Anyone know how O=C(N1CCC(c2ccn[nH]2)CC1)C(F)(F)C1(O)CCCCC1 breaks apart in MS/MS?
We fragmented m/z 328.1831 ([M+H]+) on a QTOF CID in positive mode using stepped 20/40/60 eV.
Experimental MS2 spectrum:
strong (>30%): 139.056 290.167 328.184
medium (5-30%): 91.055 109.045 121.045 310.173
